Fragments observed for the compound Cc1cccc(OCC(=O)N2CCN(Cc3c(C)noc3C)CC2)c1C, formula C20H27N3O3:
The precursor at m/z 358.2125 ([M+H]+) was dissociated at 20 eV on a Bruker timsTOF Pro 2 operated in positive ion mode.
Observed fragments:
	110.061 : 100.0 C6H8NO+
	126.079 : 24.4 C6H10N2O+
	249.161 : 79.1 C14H21N2O2+
	261.164 : 7.6
	262.060 : 4.0
	358.212 : 29.8 C20H28N3O3+
Ion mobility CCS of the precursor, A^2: 252.6
